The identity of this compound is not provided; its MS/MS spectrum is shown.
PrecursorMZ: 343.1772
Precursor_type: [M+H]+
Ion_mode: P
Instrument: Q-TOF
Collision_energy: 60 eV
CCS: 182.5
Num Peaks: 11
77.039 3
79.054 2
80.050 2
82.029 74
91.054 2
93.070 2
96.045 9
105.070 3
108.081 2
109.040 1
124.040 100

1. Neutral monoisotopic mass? 342.1692
2. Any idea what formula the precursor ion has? C18H23N4O3+
3. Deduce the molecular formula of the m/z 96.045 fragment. C5H6NO+
4. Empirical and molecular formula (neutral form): C18H22N4O3
5. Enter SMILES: Cc1nc(C(=O)N2CC3CCCC3(c3nnc(C4CC4)o3)C2)c(C)o1
